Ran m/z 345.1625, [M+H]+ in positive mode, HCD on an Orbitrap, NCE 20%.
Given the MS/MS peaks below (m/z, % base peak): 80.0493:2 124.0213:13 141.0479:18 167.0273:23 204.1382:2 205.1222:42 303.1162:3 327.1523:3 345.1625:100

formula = C19H24N2O2S
smiles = O=C(NN=Cc1sccc1C)c1cc(C(C)C)cc(C(C)C)c1O
